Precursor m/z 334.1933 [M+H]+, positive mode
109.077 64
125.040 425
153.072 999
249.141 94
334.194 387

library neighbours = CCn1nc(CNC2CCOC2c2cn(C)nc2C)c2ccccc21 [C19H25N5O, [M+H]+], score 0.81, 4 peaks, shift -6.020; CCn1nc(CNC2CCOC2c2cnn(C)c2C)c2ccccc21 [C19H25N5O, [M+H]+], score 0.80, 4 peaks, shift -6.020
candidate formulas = C13H27F4N3S (-0.5 ppm), C18H24FN3O2 (+2.3 ppm), C16H23F4N3 (+9.6 ppm); 28 CHNOPSFCl formulas within 10 ppm
formula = C18H24FN3O2
fragments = 153.072 C9H10FO+; 125.040 C7H6FO+; 109.077 C6H9N2+
groups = secondary amine, benzene ring, pyrazole, aryl fluoride
smiles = CCOc1ccc(CNC2CCOC2c2cnn(C)c2C)cc1F
instrument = Bruker timsTOF Pro 2
collision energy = 20 eV
ccs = 186.2
